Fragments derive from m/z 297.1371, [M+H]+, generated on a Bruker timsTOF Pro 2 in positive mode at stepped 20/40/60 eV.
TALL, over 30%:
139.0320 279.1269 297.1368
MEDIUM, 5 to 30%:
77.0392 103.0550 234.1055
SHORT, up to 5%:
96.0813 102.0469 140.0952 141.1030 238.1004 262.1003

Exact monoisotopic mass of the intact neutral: 296.1292. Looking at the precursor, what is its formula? C15H22ClN2O2+. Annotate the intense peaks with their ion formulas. 279.1269 C15H20ClN2O+; 234.1055 C14H17ClN+; 139.0320 C8H8Cl+; 103.0550 C8H7+; 77.0392 C6H5+. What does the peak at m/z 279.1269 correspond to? C15H20ClN2O+. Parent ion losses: H2O (water) to 279.1269. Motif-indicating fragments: 77.0392 = phenyl. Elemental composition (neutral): C15H21ClN2O2. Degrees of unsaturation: 6. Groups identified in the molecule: amide, alcohol, tertiary amine, benzene ring, piperidine, aryl chloride. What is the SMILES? Cc1cccc(Cl)c1CN1CCCC(O)(CC(N)=O)C1.
